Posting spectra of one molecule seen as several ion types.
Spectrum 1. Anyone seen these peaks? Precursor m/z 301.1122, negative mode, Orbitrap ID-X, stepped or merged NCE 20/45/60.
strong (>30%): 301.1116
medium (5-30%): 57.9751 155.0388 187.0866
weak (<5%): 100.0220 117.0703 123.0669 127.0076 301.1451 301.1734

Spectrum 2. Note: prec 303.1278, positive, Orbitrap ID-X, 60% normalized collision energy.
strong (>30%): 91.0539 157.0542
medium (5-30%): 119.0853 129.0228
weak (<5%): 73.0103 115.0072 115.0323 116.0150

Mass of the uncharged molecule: 302.1195 from 301.1122 as [M-H]-, 302.1205 from 303.1278 as [M+H]+.
What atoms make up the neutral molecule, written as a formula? C15H18N4OS
Fragmentation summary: from the [M-H]- precursor, 155.0388 C5H7N4S-, 123.0669 C5H7N4-
Any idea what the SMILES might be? C1CSc2nnc(NC(=O)C(CC)c3ccccc3)n2C1
